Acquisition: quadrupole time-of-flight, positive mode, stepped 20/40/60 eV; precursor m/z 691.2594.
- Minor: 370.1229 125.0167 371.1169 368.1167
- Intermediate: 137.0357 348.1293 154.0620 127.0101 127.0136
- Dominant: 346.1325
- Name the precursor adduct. [2M+H]+
- Suggest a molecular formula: C18H20ClN3O2
- What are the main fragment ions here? 346.1325 C18H21ClN3O2+, 154.0620 C6H8N3O2+, 125.0167 C7H6Cl+
- Proposed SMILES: O=C(NC1CCCC(c2cccc(Cl)c2)C1)c1cc2n(n1)CCO2
